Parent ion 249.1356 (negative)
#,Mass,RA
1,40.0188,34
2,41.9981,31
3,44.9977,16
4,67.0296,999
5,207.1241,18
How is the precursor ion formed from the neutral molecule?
[M-H]-
Formula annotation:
C12H18N4O2
Annotated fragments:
67.0296 C3H3N2-, 41.9981 CNO-, 40.0188 C2H2N-
Identify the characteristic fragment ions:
41.9981 = cyanate
Proposed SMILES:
CC(=O)N1CCC(NC(=O)c2cnc[nH]2)C(C)C1
Instrument:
Orbitrap ID-X
Which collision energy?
60% (normalized)
